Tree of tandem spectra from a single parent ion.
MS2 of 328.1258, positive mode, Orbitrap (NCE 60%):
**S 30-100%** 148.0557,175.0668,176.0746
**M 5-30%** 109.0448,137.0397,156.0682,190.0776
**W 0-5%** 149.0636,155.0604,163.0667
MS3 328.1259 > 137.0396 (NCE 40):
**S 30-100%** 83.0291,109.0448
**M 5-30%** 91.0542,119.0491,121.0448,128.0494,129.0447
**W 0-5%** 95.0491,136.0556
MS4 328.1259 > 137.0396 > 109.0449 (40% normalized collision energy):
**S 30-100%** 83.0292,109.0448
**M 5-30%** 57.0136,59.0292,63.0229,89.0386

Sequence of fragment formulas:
C18H16F2N3O+ -(C10H10FN3)-> C8H6FO+ -(CO)-> C7H6F+
{"adduct": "[M+H]+", "formula": "C18H15F2N3O", "smiles": "Fc1cc(CNC(=O)c2cc(F)ccc2C)ccc1-n1ccnc1"}
